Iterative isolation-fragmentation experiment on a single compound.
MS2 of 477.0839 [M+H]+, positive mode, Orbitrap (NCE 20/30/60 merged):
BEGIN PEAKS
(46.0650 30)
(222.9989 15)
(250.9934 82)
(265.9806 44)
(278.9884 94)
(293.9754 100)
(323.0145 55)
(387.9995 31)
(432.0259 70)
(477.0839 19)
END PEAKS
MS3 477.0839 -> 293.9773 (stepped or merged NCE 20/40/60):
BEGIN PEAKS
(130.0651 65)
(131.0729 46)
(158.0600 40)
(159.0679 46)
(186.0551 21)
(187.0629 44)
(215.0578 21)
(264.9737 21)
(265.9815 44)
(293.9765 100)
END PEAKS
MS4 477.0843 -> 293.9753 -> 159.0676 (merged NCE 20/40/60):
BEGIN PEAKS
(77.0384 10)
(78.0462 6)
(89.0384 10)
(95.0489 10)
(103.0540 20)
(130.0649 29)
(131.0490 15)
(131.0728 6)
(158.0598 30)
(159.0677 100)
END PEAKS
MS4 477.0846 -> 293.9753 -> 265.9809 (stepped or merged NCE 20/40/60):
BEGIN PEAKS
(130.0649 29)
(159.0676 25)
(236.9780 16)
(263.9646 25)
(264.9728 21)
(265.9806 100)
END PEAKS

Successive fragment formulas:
C22H26BrN2O3S+ -(C10H17NS)-> C12H9BrNO3+ -(CO)-> C11H9BrNO2+
Q: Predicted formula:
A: C22H25BrN2O3S
Q: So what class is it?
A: Organoheterocyclic compounds > Indoles and derivatives > Indolecarboxylic acids and derivatives
Q: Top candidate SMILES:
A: c1(C(=O)OCC)c(CSc2ccccc2)n(C)c2cc(Br)c(O)c(CN(C)C)c12
Q: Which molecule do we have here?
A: Arbidol
